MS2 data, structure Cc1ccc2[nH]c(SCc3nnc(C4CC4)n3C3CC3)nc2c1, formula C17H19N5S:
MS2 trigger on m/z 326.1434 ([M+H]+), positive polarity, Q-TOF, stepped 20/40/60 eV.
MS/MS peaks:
    326.1440 ... 0.467 "C17H20N5S+"
    293.1642 ... 0.064
    194.0754 ... 0.025 "C9H12N3S+"
    162.1033 ... 1.000 "C9H12N3+"
    161.0950 ... 0.028 "C9H11N3+"
    160.0875 ... 0.037 "C9H10N3+"
    147.0796 ... 0.035 "C8H9N3+"
    134.0720 ... 0.068 "C7H8N3+"
    133.0769 ... 0.033 "C8H9N2+"
    124.0874 ... 0.020 "C6H10N3+"
    121.0697 ... 0.049
    119.0610 ... 0.023 "C7H7N2+"
    94.0656 ... 0.061
    93.0452 ... 0.070 "C5H5N2+"
    77.0394 ... 0.029 "C6H5+"
    68.0502 ... 0.026
Collision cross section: 181.0
